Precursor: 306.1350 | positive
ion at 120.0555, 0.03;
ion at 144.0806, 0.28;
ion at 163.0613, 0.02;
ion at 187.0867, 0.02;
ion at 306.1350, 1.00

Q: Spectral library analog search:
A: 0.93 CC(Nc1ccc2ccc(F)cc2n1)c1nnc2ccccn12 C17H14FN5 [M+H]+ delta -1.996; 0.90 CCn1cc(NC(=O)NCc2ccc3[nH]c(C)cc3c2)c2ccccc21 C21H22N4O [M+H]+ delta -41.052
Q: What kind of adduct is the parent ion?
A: [M+H]+
Q: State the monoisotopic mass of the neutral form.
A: 305.1277
Q: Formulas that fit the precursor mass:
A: C17H15N5O (+0.2 ppm), C11H22F3NO3S (+1.6 ppm), C17H23NS2 (+1.7 ppm), C10H21F2NO7 (-2.9 ppm), C14H16FN5O2 (-3.5 ppm); 15 CHNOPSFCl formulas within 5 ppm
Q: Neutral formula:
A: C17H15N5O
Q: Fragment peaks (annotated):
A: 144.0806 C10H10N+, 120.0555 C6H6N3+
Q: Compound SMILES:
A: O=C(NCCc1c[nH]c2ccccc12)c1ccc2nccn2n1
Q: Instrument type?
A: Orbitrap ID-X
Q: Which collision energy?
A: NCE 20
